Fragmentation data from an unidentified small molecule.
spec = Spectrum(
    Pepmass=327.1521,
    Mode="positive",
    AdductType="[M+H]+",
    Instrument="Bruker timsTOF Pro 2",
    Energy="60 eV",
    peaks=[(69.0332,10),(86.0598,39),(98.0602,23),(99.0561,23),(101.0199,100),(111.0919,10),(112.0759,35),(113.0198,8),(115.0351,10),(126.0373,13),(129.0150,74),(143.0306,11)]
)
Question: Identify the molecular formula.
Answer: C16H20F2N2O3
Question: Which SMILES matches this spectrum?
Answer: CC(C)C(Oc1ccc(F)cc1F)C(=O)N1CCNC(=O)CC1
